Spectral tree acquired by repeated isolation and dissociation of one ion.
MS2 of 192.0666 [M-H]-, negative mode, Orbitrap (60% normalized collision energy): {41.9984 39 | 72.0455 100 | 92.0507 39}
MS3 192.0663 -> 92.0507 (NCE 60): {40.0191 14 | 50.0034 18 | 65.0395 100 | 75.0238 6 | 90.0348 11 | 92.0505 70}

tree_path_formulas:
C10H10NO3- -(C4H4O3)-> C6H6N-
1. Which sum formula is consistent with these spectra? C10H11NO3
2. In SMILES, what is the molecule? CCC(=O)Nc1cccc(C(=O)O)c1
